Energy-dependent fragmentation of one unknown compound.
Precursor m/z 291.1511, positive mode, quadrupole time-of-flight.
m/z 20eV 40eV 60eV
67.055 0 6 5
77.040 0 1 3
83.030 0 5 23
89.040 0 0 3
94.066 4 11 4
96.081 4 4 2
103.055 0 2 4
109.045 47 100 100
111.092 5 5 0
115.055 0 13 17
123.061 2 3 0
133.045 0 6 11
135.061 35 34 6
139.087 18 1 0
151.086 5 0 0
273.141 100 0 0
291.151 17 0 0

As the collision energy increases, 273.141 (C16H18FN2O+) gives way to 109.045 (C7H6F+) as the dominant ion.
1. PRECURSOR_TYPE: [M+H]+
2. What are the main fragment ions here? 273.141 C16H18FN2O+; 135.061 C9H8F+; 133.045 C9H6F+; 109.045 C7H6F+
3. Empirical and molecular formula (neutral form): C16H19FN2O2
4. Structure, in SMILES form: N#CC1(C(=O)NC(CO)Cc2ccc(F)cc2)CCCC1
